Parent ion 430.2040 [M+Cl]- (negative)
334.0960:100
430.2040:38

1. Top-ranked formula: C19H33N5O2S
2. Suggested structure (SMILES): CC(C)(C)c1nnc(CNC(=O)NCC2(N3CCOCC3)CCCCC2)s1
3. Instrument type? Orbitrap ID-X
4. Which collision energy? 20% (normalized)
